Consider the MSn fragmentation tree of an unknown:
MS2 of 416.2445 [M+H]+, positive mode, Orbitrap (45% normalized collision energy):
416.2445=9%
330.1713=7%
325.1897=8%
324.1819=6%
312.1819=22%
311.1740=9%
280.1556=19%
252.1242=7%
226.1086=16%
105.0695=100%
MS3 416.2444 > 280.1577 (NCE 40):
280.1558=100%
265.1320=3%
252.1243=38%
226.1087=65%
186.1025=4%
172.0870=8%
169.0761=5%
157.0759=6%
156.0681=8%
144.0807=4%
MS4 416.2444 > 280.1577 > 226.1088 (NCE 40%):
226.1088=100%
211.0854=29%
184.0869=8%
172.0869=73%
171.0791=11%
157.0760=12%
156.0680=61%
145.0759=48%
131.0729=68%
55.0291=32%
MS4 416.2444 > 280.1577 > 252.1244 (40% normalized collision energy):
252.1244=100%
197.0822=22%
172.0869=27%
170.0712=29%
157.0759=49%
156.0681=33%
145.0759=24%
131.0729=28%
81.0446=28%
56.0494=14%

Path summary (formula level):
C25H30N5O+ -(C9H12O)-> C16H18N5+ -(C4H6)-> C12H12N5+
C25H30N5O+ -(C9H12O)-> C16H18N5+ -(C2H4)-> C14H14N5+
FORMULA	C25H29N5O
SMILES	COCC1CCN(c2nnc(-c3cn(C)c4ccccc34)n2CCc2ccccc2)C1
